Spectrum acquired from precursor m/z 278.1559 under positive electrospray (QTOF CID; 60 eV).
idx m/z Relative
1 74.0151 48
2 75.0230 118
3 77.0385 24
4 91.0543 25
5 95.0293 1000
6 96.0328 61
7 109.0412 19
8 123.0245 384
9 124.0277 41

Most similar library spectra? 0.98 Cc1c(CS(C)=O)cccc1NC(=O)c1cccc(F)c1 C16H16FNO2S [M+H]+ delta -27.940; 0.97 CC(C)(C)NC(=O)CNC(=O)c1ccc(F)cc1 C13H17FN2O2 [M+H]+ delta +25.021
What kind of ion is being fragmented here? [M+H-H2O]+
Chemical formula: C16H22FNO3
Calculated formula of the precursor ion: C16H21FNO2+
What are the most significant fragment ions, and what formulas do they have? 123.0245 C7H4FO+; 95.0293 C6H4F+; 75.0230 C6H3+; 74.0151 C6H2+
Substructure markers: 77.0385 = phenyl
What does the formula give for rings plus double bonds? 6
Functional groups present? amide; alcohol; benzene ring; aryl fluoride
Structure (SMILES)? CC(C)(CNC(=O)c1cccc(F)c1)C1(O)CCOCC1
Compound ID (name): 3-fluoro-N-[2-(4-hydroxyoxan-4-yl)-2-methylpropyl]benzamide
